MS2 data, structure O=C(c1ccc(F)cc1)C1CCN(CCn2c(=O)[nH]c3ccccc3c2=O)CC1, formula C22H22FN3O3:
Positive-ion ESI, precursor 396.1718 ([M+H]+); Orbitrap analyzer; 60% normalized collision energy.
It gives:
(145.040,3)
(146.024,100)
(189.066,56)
